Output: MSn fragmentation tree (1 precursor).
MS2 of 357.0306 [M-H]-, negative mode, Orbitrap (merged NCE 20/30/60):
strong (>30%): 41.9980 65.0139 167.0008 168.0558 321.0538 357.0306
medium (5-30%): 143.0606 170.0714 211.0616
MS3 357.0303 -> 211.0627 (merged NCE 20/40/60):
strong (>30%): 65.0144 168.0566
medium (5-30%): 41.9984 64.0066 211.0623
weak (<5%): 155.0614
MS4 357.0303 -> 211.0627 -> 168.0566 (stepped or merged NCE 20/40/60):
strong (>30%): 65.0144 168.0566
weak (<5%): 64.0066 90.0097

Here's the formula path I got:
C17H11Cl2N4O- -(C6H4Cl2)-> C11H7N4O- -(CHNO)-> C10H6N3-
1. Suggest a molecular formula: C17H12Cl2N4O
2. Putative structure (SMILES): O=C(NN=Cc1cn[nH]c1-c1ccccc1)c1ccc(Cl)cc1Cl
